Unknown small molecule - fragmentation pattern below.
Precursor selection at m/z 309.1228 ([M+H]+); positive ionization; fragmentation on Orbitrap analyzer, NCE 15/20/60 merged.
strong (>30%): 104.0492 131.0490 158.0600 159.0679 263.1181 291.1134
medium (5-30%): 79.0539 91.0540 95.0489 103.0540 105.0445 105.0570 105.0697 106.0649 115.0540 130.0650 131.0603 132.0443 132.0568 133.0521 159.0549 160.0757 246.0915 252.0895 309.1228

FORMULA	C18H16N2O3
GROUPS	amide, alcohol, benzene ring, alkyne
SMILES	C#CCOc1ccccc1C=NNC(=O)C(O)c1ccccc1
